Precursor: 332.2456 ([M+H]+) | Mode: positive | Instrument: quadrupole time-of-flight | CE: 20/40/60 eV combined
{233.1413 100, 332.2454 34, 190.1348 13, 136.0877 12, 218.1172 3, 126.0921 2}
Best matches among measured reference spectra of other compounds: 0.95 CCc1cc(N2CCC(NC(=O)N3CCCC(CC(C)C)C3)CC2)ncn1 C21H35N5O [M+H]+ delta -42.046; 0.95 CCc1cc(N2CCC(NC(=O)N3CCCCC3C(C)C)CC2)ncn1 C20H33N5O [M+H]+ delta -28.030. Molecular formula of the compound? C18H29N5O. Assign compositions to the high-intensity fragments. 233.1413 C12H17N4O+; 190.1348 C11H16N3+; 136.0877 C7H10N3+. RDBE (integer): 7. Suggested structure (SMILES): CCc1cc(N2CCC(NC(=O)N3CCCCC3C)CC2)ncn1. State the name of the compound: N-[1-(6-ethylpyrimidin-4-yl)piperidin-4-yl]-2-methylpiperidine-1-carboxamide.
